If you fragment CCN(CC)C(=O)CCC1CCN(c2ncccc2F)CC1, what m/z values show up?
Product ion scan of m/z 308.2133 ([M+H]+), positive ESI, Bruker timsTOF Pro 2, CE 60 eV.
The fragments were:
[72.045 9 / 74.097 13 / 76.019 9 / 96.025 59 / 113.051 12 / 123.036 9 / 125.052 100 / 151.068 8]
Collision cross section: 168.5
